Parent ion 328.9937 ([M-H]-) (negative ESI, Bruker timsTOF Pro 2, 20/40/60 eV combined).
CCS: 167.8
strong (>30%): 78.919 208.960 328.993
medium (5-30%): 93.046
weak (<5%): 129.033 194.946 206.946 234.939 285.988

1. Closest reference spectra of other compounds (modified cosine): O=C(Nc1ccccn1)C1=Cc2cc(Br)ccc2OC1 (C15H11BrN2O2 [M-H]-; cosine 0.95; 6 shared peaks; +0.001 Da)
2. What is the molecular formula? C15H11BrN2O2
3. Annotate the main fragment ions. 285.988 C14H9BrNO-; 208.960 C9H6BrO-; 93.046 C5H5N2-; 78.919 Br-
4. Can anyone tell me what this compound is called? 6-bromo-N-(pyridin-4-yl)-2H-chromene-3-carboxamide
5. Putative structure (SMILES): c1c(Br)ccc2c1C=C(C(=O)Nc1ccncc1)CO2
